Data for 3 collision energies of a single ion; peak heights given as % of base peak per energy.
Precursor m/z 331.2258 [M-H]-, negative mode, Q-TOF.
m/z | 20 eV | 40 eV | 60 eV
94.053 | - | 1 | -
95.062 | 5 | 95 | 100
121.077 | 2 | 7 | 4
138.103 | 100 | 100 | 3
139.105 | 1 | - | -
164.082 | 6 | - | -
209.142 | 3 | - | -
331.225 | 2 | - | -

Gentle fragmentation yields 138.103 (C7H12N3-) as the main ion, while stronger fragmentation makes 95.062 (C5H7N2-) the main ion.
FRAGMENTS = 138.103 C7H12N3-; 95.062 C5H7N2-
FORMULA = C17H28N6O
SMILES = CCc1nn(C)c(CC)c1CNC(=O)NC(C)Cc1cc(C)[nH]n1
